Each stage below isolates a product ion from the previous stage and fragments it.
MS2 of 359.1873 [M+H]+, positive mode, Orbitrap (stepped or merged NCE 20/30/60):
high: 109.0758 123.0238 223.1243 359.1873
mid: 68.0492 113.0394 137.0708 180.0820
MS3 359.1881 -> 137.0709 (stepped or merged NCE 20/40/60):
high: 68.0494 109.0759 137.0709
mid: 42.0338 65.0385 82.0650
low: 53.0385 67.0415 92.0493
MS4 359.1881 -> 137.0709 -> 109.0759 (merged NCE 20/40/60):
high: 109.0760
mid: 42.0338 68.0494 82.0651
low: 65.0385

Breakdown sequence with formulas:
C19H24FN4O2+ -(C12H15FN2O)-> C7H9N2O+ -(CO)-> C6H9N2+
Neutral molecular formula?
C19H23FN4O2
Library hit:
2-(3,5-dimethyl-1H-pyrazol-4-yl)-1-[4-(4-fluorobenzoyl)-1,4-diazepan-1-yl]ethan-1-one
Output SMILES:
Cc1n[nH]c(C)c1CC(=O)N1CCCN(C(=O)c2ccc(F)cc2)CC1
